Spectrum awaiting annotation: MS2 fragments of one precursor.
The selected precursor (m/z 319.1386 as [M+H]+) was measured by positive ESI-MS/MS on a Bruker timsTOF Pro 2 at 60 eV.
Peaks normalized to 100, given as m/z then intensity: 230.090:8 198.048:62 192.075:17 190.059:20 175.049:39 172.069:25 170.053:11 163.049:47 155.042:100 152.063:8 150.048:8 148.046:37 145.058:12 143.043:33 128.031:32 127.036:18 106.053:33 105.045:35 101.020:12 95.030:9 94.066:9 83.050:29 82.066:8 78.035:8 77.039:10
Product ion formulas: 192.075 C7H9F3N3+; 190.059 C7H7F3N3+; 175.049 C7H6F3N2+; 163.049 C6H6F3N2+; 128.031 C6H4F2N+; 106.053 C6H6N2+; 83.050 C5H7O+; 82.066 C5H8N+. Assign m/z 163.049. C6H6F3N2+. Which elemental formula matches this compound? C13H17F3N4O2. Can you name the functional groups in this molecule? amide; primary amine; pyrazole; trifluoromethyl. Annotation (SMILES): C(N)C1CCC(C(=O)N2CCc3[nH]nc(C(F)(F)F)c3C2)O1.
